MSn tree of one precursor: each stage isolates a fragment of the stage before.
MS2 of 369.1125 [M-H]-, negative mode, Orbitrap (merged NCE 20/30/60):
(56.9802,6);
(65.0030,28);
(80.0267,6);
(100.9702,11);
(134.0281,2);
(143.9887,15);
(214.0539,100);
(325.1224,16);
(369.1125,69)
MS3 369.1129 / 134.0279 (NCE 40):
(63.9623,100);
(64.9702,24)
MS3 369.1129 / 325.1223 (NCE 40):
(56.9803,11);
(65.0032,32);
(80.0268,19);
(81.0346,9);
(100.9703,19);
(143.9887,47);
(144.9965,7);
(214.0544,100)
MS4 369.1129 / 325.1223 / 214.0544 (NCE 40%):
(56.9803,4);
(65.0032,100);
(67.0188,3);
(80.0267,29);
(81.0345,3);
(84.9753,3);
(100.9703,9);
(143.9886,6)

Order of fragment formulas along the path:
C16H21N2O6S-, minus C12H13NO4 gives C4H8NO2S-
C16H21N2O6S-, minus CO2 gives C15H21N2O4S-, minus C6H9NO gives C9H12NO3S-
1. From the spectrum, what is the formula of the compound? C16H22N2O6S
2. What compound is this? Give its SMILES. Cc1oc(C(=O)N2CCCC(C(=O)O)C2)cc1S(=O)(=O)N1CCCC1
